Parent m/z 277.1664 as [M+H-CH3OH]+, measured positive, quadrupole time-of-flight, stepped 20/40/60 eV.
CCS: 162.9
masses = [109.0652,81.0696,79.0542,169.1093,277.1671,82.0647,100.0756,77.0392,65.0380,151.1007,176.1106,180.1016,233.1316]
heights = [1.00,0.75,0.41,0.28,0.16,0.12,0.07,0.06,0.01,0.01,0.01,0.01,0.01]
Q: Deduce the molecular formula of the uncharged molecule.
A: C15H24N4O3
Q: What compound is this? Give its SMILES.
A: COC1(C(=O)N2CCC(O)(Cn3ccnn3)C2)CCCCC1
